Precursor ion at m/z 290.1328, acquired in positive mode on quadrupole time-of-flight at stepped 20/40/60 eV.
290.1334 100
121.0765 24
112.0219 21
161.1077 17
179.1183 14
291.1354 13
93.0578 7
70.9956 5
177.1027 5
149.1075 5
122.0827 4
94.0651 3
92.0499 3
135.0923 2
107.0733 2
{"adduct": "[M+H]+", "formula": "C15H19N3OS", "precursor_ion": "C15H20N3OS+", "fragments": "179.1183 C10H15N2O+, 161.1077 C10H13N2+, 121.0765 C7H9N2+, 112.0219 C5H6NS+, 93.0578 C6H7N+", "smiles": "Cc1cc(N2CCC(OCc3csc(C)n3)C2)ccn1"}
